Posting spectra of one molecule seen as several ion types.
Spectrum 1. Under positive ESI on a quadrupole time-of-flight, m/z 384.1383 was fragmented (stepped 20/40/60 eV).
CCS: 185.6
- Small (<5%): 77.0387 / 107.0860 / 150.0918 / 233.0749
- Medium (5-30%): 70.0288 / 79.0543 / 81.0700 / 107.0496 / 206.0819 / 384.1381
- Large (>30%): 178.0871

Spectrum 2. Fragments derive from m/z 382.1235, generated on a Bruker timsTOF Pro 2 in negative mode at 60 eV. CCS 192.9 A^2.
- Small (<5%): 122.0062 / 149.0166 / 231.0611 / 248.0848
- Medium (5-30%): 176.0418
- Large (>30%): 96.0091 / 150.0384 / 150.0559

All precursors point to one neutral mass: 383.1310 from 384.1383 as [M+H]+, 383.1308 from 382.1235 as [M-H]-.
FORMULA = C20H21N3O3S
FRAGMENTS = from the [M+H]+ precursor, 206.0819 C11H12NO3+, 178.0871 C10H12NO2+, 81.0700 C6H9+, 79.0543 C6H7+, 70.0288 C3H4NO+
SMILES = CC(C(=O)Nc1sc2c(c1C#N)CCCC2)N1C(=O)C2CC=CCC2C1=O
